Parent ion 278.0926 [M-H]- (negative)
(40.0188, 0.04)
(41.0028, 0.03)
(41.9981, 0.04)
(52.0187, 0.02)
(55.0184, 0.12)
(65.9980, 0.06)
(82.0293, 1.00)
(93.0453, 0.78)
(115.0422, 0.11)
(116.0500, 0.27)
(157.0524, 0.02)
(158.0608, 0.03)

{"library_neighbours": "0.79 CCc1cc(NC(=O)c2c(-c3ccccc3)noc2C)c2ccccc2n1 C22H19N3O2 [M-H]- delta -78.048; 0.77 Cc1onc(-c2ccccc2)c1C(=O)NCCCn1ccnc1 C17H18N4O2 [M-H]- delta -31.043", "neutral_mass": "279.1008", "formula": "C16H13N3O2", "fragments": "116.0500 C8H6N-, 115.0422 C8H5N-, 93.0453 C5H5N2-, 82.0293 C4H4NO-, 41.9981 CNO-", "name": "5-methyl-3-phenyl-N-(pyridin-4-yl)-1,2-oxazole-4-carboxamide", "smiles": "Cc1onc(-c2ccccc2)c1C(=O)Nc1ccncc1", "instrument": "Orbitrap ID-X", "collision_energy": "60% (normalized)"}
